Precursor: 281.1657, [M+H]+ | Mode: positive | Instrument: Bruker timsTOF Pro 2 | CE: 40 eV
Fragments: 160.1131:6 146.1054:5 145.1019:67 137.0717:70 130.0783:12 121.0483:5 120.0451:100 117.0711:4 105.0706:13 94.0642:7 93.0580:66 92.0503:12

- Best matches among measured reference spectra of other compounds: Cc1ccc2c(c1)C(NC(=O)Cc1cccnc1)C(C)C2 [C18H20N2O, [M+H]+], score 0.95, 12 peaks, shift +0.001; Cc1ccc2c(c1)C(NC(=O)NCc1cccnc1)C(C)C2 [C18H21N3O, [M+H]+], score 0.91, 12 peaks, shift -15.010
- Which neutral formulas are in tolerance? C18H20N2O (+3.1 ppm), C17H25ClO (-3.5 ppm), C12H22F2N2O3 (-5.1 ppm), C13H26FO3P (-6.9 ppm), C14H26ClFO2 (-7.5 ppm); 14 CHNOPSFCl formulas within 10 ppm
- Formula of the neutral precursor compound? C18H20N2O
- SMILES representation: Cc1ccc2c(c1)C(NC(=O)Cc1cccnc1)CCC2
